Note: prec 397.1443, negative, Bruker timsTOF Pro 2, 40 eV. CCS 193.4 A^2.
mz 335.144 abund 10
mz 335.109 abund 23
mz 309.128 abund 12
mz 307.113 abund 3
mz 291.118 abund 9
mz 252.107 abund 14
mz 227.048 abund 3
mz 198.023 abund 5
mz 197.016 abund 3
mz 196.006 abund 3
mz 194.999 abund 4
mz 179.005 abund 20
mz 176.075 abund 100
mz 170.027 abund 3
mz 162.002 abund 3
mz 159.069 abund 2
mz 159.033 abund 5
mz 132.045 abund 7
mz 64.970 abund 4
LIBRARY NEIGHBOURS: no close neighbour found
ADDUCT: [M-H]-
NEUTRAL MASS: 398.1512
CANDIDATE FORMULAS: C18H26N2O6S (+1.1 ppm), C17H28ClFO7 (+2.1 ppm), C21H22F4O3 (+2.7 ppm), C17H19ClN10 (+8.3 ppm), C15H27F5O4S (-8.7 ppm); 138 CHNOPSFCl formulas within 10 ppm
FORMULA: C18H26N2O6S
PRECURSOR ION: C18H25N2O6S-
FRAGMENTS: 335.144 C17H23N2O3S-, 335.109 C16H19N2O4S-, 309.128 C15H21N2O3S-, 291.118 C15H19N2O2S-, 252.107 C13H18NO2S-, 179.005 C8H5NO2S-, 176.075 C7H14NO2S-, 132.045 C8H6NO-
SMILES: CC(O)C(NC(=O)c1cccc(S(=O)(=O)N(C)C2CCCCC2)c1)C(=O)O
